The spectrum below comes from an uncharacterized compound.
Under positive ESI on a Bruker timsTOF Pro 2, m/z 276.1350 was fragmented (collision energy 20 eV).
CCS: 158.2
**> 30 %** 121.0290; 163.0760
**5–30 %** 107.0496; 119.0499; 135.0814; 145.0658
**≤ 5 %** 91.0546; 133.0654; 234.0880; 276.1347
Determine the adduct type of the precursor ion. [M+H]+
Determine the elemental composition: C14H17N3O3
Which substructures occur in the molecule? amide; benzene ring
In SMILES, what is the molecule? CCCOc1ccccc1C(=O)Nc1nonc1CC
